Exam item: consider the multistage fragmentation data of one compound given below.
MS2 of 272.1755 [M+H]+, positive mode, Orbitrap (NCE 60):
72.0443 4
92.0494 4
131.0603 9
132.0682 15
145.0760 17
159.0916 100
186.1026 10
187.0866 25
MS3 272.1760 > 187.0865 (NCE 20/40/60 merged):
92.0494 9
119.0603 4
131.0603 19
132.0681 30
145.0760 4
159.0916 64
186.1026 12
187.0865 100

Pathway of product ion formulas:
C16H22N3O+ -(C5H11N)-> C11H11N2O+
Q: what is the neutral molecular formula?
C16H21N3O
Please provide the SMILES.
O=C(CCCc1nc2ccccc2[nH]1)NC1CCCC1
